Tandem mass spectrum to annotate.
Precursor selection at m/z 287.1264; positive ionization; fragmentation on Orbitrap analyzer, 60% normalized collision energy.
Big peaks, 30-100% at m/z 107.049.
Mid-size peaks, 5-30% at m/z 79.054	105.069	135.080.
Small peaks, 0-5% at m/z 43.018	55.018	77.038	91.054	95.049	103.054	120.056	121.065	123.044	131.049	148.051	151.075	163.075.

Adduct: [M+H]+
Formula: C17H18O4
Smiles: COc1cccc(OC)c1C(=O)CCc1ccc(O)cc1
Name: 1-(2,6-dimethoxyphenyl)-3-(4-hydroxyphenyl)propan-1-one
